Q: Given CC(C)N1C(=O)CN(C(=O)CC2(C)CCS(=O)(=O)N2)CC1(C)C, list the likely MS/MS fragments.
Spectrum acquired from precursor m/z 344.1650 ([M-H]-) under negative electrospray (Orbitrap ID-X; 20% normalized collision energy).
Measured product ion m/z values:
68.050 71 C4H6N-
132.012 999 C4H6NO2S-
211.145 641 C11H19N2O2-
